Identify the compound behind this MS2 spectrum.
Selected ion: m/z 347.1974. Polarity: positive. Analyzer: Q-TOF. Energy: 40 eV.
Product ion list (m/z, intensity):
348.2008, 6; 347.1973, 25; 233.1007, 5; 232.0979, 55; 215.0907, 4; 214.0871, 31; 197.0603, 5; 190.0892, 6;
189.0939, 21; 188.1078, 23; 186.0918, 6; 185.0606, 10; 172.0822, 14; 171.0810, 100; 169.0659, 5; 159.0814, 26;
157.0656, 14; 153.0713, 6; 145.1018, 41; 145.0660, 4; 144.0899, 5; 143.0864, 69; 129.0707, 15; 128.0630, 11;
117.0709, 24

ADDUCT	[M+H]+
NEUTRAL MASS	346.1893
FORMULA	C19H26N2O4
GROUPS	carboxylic acid, urea, benzene ring, piperidine
SMILES	CCC1(CNC(=O)N2CCC(c3ccccc3C(=O)O)CC2)COC1
